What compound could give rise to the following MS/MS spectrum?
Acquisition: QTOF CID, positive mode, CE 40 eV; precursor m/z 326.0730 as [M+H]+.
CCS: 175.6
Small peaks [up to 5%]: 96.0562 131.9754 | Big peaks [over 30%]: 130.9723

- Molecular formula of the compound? C14H16ClN3O2S
- Top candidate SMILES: O=C(CC1CCCO1)Nc1ccnn1Cc1ccc(Cl)s1
